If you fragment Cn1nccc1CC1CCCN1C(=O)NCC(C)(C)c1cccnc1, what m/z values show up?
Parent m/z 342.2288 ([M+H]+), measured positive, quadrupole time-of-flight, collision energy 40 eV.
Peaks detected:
medium [5-30%]: 151.1232 [C9H15N2+], 149.1079 [C9H13N2+], 134.0968 [C9H12N+], 121.0891 [C8H11N+], 97.0765 [C5H9N2+], 70.0658 [C4H8N+] | large [>30%]: 192.1139 [C10H14N3O+], 177.1027 [C10H13N2O+]
